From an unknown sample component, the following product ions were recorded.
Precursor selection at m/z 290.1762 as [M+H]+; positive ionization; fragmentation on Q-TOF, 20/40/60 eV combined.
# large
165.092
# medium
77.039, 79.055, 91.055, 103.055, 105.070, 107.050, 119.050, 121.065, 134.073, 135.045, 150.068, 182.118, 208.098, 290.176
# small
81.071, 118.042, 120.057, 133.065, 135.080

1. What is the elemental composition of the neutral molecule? C17H23NO3
2. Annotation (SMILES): COc1ccc(CCNC(=O)CC2C=CCC2)cc1OC
